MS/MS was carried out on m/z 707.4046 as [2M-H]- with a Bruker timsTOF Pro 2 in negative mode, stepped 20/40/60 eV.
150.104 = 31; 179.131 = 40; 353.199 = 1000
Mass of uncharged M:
354.2056
Formula:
C20H26N4O2
Which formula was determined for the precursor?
C40H51N8O4-
What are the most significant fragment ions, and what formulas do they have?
353.199 C20H25N4O2-, 179.131 C9H15N4-, 150.104 C8H12N3-
From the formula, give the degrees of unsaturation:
10
Structure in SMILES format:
CCc1nc(C2CCN(C(=O)C3CC3c3cccc(OC)c3)CC2)n[nH]1
